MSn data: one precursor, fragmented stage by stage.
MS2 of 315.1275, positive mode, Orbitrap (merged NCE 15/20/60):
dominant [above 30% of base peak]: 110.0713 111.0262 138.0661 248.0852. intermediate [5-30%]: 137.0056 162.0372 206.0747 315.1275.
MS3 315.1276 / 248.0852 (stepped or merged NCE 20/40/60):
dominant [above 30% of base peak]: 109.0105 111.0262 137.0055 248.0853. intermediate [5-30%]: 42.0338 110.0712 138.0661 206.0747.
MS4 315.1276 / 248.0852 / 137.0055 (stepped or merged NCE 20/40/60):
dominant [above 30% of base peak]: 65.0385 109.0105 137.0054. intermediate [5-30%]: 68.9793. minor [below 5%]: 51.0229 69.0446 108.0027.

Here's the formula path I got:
C16H19N4OS+, minus C4H5N gives C12H14N3OS+, minus C5H9N3 gives C7H5OS+
{"adduct": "[M+H]+", "formula": "C16H18N4OS", "name": "EiM08-39301", "smiles": "O=C(CC(c1ccsc1)n1cccc1)Nc1c(C)n[nH]c1C"}
